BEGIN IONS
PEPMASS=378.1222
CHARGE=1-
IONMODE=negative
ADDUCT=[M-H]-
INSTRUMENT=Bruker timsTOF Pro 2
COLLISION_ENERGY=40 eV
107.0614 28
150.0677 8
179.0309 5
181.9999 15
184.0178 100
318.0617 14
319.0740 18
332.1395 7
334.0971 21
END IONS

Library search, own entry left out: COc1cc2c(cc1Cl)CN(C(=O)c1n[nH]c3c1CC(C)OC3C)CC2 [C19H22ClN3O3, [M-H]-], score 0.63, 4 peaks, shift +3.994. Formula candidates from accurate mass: C18H22ClN3O4 (-1.1 ppm), C14H23F2N5OS2 (-4.6 ppm), C21H21ClF3N (-5.2 ppm), C10H20F3N5O7 (-5.3 ppm), C11H16F3N9O3 (-8.8 ppm); 116 CHNOPSFCl formulas within 10 ppm. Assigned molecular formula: C18H22ClN3O4. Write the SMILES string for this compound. COc1cc(CNC(=O)c2n[nH]c3c2CC(C)OC3C)cc(Cl)c1OC.
